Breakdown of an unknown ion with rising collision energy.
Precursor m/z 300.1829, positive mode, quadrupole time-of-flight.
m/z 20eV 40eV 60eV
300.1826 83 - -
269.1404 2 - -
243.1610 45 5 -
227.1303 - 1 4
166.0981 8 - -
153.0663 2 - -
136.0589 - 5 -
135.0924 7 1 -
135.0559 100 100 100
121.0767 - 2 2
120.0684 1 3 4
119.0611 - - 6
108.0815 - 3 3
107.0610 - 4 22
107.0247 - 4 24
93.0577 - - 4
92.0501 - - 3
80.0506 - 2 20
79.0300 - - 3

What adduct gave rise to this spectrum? [M+H]+. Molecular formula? C16H21N5O. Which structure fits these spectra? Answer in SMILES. CC(C)c1ncc(CN(C)C(=O)c2cn3c(n2)CCC3)cn1. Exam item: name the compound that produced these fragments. N-methyl-N-{[2-(propan-2-yl)pyrimidin-5-yl]methyl}-5H,6H,7H-pyrrolo[1,2-a]imidazole-2-carboxamide.
